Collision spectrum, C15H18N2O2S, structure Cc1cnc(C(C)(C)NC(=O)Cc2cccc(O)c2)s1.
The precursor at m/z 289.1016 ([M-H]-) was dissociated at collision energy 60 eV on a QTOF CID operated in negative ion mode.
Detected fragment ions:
m/z, intensity
65.0400, 21
79.0561, 101
92.0302, 35
106.0425, 57
107.0513, 999
